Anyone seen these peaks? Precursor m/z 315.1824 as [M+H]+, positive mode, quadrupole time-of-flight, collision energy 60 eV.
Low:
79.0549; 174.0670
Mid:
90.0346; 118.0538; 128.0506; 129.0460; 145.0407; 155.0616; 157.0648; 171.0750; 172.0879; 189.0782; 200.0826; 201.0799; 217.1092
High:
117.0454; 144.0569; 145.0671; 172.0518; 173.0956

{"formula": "C17H22N4O2", "name": "4-(ethylamino)-N-{[(1R,2S)-2-hydroxycyclopentyl]methyl}quinazoline-7-carboxamide", "smiles": "CCNc1ncnc2cc(C(=O)NCC3CCCC3O)ccc12"}
